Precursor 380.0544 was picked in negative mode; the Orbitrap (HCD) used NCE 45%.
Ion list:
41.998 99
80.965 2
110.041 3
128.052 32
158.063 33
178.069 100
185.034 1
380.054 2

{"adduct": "[M-H]-", "formula": "C15H18ClF2NO4S", "rdbe": "6", "smiles": "Clc1cccc(CCS(=O)(=O)NC(=O)C(F)(F)C2CCOCC2)c1", "name": "N-[2-(3-chlorophenyl)ethanesulfonyl]-2,2-difluoro-2-(oxan-4-yl)acetamide"}
